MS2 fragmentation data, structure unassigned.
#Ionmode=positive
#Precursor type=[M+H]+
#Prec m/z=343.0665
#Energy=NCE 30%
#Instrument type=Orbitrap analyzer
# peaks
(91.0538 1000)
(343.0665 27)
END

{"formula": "C18H15ClN2OS", "smiles": "c1(Cl)c(SCc2ccccc2)c(=O)cnn1Cc1ccccc1"}
